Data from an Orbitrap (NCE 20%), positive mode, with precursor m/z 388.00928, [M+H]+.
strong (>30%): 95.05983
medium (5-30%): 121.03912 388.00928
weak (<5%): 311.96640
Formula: C17H11BrFN3O2
Smiles: O=C(Nc1cccnc1)c1cc(C(=O)c2c(F)cccc2Br)c[nH]1
Name: ERK5-IN-2
